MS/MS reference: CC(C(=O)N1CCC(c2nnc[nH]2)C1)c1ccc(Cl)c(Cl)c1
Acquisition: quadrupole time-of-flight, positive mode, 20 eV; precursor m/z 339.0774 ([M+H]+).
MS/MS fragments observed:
* [110.072,3] C5H8N3+
* [139.098,100] C6H11N4+
* [172.993,19] C8H7Cl2+
* [321.069,9] C15H15Cl2N4+
* [339.078,86] C15H17Cl2N4O+
